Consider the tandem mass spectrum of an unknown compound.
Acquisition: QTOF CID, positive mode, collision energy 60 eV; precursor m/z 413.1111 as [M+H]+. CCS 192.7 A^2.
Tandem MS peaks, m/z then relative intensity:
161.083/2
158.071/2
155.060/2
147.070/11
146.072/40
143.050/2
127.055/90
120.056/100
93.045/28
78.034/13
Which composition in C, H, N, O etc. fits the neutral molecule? C20H20N4O2S2
Proposed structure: CSCCC(NS(=O)(=O)c1cccc2ccccc12)c1nnc2ccccn12
